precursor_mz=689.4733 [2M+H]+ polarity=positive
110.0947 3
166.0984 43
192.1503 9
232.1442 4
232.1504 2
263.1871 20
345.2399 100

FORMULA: C18H28N6O
PRECURSOR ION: C36H57N12O2+
GROUPS: tertiary amine, piperidine, imidazole
NAME: 6-ethoxy-N-methyl-N-{[(2R,3S)-1-methyl-2-(1-methyl-1H-imidazol-5-yl)piperidin-3-yl]methyl}pyrazin-2-amine
SMILES: CCOc1cncc(N(C)CC2CCCN(C)C2c2cncn2C)n1
INSTRUMENT: Bruker timsTOF Pro 2
COLLISION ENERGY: 40 eV
CCS: 263.1
